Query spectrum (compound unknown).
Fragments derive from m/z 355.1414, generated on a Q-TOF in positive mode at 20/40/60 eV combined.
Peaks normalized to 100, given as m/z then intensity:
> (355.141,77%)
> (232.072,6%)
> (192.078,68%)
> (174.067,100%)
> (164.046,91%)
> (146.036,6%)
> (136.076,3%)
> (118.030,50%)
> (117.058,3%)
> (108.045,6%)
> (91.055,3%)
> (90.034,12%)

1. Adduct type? [M+H]+
2. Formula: C18H18N4O4
3. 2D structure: CCn1nnc2cc(C(=O)OCC(=O)Nc3ccc(OC)cc3)ccc21
4. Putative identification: [(4-methoxyphenyl)carbamoyl]methyl 1-ethyl-1H-1,2,3-benzotriazole-5-carboxylate
